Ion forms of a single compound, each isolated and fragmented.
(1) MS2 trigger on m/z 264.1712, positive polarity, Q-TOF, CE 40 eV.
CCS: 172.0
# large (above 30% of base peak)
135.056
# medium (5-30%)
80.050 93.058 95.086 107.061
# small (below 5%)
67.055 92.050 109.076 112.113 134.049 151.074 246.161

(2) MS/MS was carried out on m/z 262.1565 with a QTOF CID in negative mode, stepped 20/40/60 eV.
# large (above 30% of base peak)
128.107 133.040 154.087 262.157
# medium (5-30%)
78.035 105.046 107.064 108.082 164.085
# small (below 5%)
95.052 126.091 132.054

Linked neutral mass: 263.1639 from 264.1712 as [M+H]+, 263.1638 from 262.1565 as [M-H]-
formula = C14H21N3O2
fragments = from the [M+H]+ precursor, 135.056 C7H7N2O+; 107.061 C6H7N2+; 95.086 C7H11+; 93.058 C6H7N+; 80.050 C5H6N+
smiles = O=C(NCc1ccncc1)NCC1(O)CCCCC1
